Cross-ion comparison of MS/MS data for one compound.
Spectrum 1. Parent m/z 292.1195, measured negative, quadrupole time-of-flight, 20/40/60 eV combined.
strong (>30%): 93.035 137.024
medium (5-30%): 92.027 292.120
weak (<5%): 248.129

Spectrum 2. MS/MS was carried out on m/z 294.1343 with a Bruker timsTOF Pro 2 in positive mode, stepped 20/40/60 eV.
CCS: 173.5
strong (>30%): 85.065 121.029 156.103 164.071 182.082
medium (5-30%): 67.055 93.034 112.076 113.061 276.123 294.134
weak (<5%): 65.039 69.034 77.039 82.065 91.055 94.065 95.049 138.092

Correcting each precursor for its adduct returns 293.1268 from 292.1195 as [M-H]-; 293.1270 from 294.1343 as [M+H]+.
- What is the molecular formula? C15H19NO5
- Which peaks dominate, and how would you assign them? from the [M-H]- precursor, 248.129 C14H18NO3-; 137.024 C7H5O3-; 93.035 C6H5O-; 92.027 C6H4O-
- Best-matching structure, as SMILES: O=C(O)c1ccc(OCCNC(=O)C2CCOCC2)cc1
